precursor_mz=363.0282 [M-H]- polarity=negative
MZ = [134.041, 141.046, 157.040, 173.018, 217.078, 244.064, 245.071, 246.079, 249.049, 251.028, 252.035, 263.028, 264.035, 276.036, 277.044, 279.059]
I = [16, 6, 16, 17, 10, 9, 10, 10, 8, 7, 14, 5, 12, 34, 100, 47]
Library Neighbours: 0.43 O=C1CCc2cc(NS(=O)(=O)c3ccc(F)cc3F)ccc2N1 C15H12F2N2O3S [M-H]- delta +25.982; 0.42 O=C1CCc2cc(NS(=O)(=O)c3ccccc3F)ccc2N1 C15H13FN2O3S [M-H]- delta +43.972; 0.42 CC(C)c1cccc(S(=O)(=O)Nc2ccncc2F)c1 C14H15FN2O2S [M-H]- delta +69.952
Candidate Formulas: C16H13FN2O3S2 (+0.9 ppm), C17H13ClO7 (+1.4 ppm), C8H16Cl2FN6O3P (-7.6 ppm), C9H14F2N2O9S (-9.2 ppm); 172 CHNOPSFCl formulas within 10 ppm
Formula: C16H13FN2O3S2
Rdbe: 11
Smiles: O=c1[nH]c(Cc2ccccc2F)nc2sc3c(c12)CCS(=O)(=O)C3
Instrument: Bruker timsTOF Pro 2
Collision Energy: 60 eV
Ccs: 251.4
